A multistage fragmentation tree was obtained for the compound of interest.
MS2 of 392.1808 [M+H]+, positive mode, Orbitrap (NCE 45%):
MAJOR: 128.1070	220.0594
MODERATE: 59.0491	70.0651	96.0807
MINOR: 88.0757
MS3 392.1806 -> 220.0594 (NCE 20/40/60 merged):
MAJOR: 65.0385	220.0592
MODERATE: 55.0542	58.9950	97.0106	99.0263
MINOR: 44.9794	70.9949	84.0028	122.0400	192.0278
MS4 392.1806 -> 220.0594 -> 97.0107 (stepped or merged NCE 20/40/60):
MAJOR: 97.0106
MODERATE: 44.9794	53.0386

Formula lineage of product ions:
C20H27FN3O2S+ -(C8H16N2O2)-> C12H11FNS+
Formula	C20H26FN3O2S
Smiles	COCCN1CCC(NC(=O)C(C)(C)c2csc(-c3ccccc3F)n2)C1
